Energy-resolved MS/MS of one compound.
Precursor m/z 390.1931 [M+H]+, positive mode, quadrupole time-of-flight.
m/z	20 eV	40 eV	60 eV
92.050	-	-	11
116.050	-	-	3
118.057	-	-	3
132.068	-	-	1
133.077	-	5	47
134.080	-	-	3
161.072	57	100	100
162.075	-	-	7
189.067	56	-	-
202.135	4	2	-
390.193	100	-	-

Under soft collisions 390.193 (C22H24N5O2+) leads; under hard collisions 161.072 (C9H9N2O+) leads.
Fragments: 189.067 C10H9N2O2+, 161.072 C9H9N2O+, 133.077 C8H9N2+, 92.050 C6H6N+
Formula: C22H23N5O2
Smiles: Cn1c(=O)n(CC(=O)N2CCN(Cc3ccc(C#N)cc3)CC2)c2ccccc21
